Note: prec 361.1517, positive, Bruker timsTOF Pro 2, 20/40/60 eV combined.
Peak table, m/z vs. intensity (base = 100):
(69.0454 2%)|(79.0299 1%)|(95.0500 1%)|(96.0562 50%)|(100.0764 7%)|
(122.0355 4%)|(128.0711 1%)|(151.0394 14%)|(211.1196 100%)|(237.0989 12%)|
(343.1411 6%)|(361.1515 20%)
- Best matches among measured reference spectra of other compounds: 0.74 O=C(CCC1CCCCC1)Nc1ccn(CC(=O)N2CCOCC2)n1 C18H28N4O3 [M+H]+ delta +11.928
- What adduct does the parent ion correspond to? [M+H]+
- Which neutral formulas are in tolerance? C20H19F3N2O (-1.5 ppm), C17H20N4O5 (+2.9 ppm), C15H30Cl2O5 (-7.2 ppm), C22H20N2O3 (-8.2 ppm), C10H25FN6O3S2 (+8.5 ppm); 83 CHNOPSFCl formulas within 10 ppm
- Best-fit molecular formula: C17H20N4O5
- Top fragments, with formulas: 211.1196 C9H15N4O2+, 151.0394 C8H7O3+, 96.0562 C4H6N3+
- Product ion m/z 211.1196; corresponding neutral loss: C8H6O3
- Connectivity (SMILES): COc1ccc(C(=O)Nc2ccn(CC(=O)N3CCOCC3)n2)c(O)c1
